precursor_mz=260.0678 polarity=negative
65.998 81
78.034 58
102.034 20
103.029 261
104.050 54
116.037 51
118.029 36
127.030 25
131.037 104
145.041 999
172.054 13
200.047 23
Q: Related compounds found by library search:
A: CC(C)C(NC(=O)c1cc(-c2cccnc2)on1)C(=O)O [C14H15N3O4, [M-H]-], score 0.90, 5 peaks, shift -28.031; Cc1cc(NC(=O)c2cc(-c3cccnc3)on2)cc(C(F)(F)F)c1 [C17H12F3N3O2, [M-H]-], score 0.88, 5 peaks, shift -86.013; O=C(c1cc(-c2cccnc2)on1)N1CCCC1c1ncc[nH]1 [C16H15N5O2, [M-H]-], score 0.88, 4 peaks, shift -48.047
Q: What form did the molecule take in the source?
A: [M-H]-
Q: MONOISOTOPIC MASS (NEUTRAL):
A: 261.0750
Q: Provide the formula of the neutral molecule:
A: C12H11N3O4
Q: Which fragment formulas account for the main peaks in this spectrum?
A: 145.041 C8H5N2O-; 78.034 C5H4N-; 65.998 C3NO-
Q: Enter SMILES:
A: CN(CC(=O)O)C(=O)c1cc(-c2ccncc2)on1
Q: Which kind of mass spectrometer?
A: Bruker timsTOF Pro 2
Q: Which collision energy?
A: 40 eV
Q: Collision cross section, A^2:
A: 161.4
